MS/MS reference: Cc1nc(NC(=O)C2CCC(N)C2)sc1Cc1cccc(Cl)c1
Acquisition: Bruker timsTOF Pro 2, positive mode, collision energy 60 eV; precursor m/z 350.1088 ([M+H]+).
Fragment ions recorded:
89.0389 : 7 <C7H5+>, 112.0764 : 7 <C6H10NO+>, 114.0254 : 4 <C4H6N2S+>, 125.0162 : 100 <C5H5N2S+>, 127.0549 : 4, 128.0405 : 3 <C5H8N2S+>, 128.0632 : 6, 239.0414 : 37 <C11H12ClN2S+>
